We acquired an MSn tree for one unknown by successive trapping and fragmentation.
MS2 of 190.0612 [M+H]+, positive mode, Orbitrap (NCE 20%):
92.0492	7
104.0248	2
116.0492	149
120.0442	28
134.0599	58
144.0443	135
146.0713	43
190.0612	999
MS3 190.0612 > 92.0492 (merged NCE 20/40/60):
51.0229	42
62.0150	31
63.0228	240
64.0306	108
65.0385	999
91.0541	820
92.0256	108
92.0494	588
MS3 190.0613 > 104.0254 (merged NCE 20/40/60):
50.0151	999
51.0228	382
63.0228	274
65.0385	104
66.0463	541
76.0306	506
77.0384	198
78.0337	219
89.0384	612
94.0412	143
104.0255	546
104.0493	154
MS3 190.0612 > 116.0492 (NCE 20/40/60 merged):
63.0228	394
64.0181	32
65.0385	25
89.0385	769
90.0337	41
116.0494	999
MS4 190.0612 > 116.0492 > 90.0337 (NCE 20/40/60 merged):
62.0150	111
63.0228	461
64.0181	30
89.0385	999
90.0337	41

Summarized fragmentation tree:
C9H8N3O2+ -(C2H4N3O)-> C7H4O+
Give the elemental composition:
C9H7N3O2
Output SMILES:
O=C(O)c1ccccc1-n1ccnn1
Identify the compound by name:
2-(1H-1,2,3-TRIAZOL-1-YL)BENZOIC ACID
